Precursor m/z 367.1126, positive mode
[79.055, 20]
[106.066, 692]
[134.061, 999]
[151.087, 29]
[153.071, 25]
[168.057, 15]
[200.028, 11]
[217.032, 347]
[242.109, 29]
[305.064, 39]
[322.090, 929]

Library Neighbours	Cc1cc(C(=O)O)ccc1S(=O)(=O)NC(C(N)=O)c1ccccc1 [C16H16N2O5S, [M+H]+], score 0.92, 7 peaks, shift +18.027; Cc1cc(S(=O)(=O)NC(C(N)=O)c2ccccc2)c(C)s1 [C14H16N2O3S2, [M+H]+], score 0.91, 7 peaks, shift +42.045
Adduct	[M+H]+
Candidate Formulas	C9H19Cl2F3N8 (-2.3 ppm), C20H18N2O3S (+4.1 ppm), C10H20ClN8O3P (-8.5 ppm), C14H20ClF5O3 (+8.8 ppm), C22H19FO2S (-10.0 ppm); 127 CHNOPSFCl formulas within 10 ppm
Formula	C20H18N2O3S
Smiles	NC(=O)C(NS(=O)(=O)c1ccccc1-c1ccccc1)c1ccccc1
Instrument	Bruker timsTOF Pro 2
Collision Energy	20 eV
Ccs	177.4
